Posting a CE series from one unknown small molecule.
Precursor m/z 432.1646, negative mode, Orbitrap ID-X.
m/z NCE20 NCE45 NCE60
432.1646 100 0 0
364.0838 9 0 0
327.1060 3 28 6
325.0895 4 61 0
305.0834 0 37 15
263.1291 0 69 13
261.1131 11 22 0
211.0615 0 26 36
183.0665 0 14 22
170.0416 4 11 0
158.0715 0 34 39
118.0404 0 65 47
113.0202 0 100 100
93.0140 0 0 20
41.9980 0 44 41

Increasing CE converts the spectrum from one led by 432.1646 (C24H20F2N5O-) to one led by 113.0202 (C6H3F2-).
adduct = [M-H]-
formula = C24H21F2N5O
smiles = C(NC1=Nc2ncccc2NC12CCN(C(=O)c1cc(F)ccc1F)C2)c1ccccc1
